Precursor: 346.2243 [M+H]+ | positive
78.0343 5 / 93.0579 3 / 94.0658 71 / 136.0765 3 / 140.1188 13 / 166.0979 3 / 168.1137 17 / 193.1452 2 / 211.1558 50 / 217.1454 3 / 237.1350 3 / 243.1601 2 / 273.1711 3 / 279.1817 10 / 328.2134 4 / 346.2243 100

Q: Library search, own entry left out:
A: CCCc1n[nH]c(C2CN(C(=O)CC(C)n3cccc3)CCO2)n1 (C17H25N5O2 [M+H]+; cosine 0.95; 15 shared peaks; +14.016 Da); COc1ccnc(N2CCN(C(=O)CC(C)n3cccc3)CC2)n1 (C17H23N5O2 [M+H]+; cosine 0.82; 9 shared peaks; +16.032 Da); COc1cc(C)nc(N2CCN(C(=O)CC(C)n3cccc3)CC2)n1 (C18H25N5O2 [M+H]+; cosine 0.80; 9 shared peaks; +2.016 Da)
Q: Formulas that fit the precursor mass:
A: C10H29ClFN9O (+0.8 ppm), C18H27N5O2 (+1.6 ppm), C16H32N3O3P (-3.2 ppm), C16H26F3N5 (+8.7 ppm); 19 CHNOPSFCl formulas within 10 ppm
Q: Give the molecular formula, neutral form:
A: C18H27N5O2
Q: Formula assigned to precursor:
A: C18H28N5O2+
Q: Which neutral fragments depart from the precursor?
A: H2O (water) to 328.2134
Q: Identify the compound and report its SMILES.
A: CC(CC(=O)N1CCOC(c2nc(C(C)(C)C)n[nH]2)C1)n1cccc1
Q: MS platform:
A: Bruker timsTOF Pro 2
Q: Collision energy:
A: stepped 20/40/60 eV
Q: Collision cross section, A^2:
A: 180.9
